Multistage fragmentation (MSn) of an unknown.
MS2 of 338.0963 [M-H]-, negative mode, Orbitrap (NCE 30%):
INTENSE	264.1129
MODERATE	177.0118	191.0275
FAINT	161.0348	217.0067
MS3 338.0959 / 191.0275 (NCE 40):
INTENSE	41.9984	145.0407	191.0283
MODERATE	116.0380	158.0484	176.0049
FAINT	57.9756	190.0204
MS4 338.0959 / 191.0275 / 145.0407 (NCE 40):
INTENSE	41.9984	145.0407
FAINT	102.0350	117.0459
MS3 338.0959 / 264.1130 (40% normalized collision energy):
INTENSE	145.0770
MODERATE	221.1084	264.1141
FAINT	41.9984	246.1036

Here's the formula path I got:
C18H16N3O2S-, minus C9H9NO gives C9H7N2OS-, minus CH2S gives C8H5N2O-
{"formula": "C18H17N3O2S", "smiles": "Cc1cccc(C)c1NC(=O)CSc1nc(=O)c2ccccc2[nH]1"}
